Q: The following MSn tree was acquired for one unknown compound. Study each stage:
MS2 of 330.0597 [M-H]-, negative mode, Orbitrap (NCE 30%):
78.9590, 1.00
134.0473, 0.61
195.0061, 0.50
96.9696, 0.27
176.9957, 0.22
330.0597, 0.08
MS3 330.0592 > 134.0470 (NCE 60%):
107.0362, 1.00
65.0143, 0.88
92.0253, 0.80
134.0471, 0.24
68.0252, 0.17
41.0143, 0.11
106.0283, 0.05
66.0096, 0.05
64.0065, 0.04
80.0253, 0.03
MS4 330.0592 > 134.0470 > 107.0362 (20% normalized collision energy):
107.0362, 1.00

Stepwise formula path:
C10H13N5O6P- -(C5H9O6P)-> C5H4N5- -(CHN)-> C4H3N4-
formula: C10H14N5O6P
class: Purine deoxyribonucleotides
np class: Carbohydrates > Nucleosides > Purine nucleos(t)ides
smiles: c1nc2c(N)ncnc2n1C1CC(O)C(COP(=O)(O)O)O1
